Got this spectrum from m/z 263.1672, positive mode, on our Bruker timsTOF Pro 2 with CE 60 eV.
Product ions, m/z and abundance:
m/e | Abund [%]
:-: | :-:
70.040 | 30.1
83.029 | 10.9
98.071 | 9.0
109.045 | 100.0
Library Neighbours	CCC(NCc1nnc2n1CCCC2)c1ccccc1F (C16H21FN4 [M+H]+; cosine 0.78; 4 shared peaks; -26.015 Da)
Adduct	[M+H]+
Candidate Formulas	C13H26O3S (-1.3 ppm), C14H19FN4 (+2.1 ppm), C11H20F2N4O (-2.3 ppm), C13H23FO4 (+7.2 ppm), C9H22N6OS (+8.9 ppm); 6 CHNOPSFCl formulas within 10 ppm
Formula	C14H19FN4
Fragments	109.045 C7H6F+, 98.071 C4H8N3+, 70.040 C2H4N3+
Rdbe	7
Smiles	CCn1cnnc1CNC(C)Cc1ccc(F)cc1
Name	[(4-ethyl-4H-1,2,4-triazol-3-yl)methyl][1-(4-fluorophenyl)propan-2-yl]amine
